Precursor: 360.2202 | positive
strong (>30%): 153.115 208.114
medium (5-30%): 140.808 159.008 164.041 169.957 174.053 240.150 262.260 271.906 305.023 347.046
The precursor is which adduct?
[M+H]+
Monoisotopic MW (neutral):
359.2121
What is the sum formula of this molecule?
C19H26FN5O
What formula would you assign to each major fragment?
208.114 C12H15FNO+, 174.053 C8H6N4O+
In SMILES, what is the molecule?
CC(c1nnnn1C1CCCCC1)N1CCOC(c2ccccc2F)C1
Which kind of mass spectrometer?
Bruker timsTOF Pro 2
Energy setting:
20 eV
CCS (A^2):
271.4
